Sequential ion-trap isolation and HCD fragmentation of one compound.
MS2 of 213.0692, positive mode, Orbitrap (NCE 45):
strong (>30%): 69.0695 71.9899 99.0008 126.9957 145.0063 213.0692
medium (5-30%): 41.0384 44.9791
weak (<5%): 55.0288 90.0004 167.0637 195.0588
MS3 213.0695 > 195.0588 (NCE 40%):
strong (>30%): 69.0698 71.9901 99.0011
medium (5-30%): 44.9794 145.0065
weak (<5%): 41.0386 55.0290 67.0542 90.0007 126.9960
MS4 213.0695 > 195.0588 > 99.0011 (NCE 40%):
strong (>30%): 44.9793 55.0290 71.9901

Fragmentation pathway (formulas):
C9H13N2O2S+ -(H2O)-> C9H11N2OS+ -(C6H8O)-> C3H3N2S+
1. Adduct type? [M+H]+
2. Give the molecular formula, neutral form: C9H12N2O2S
3. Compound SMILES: O=C(O)c1csc(NC2CCCC2)n1
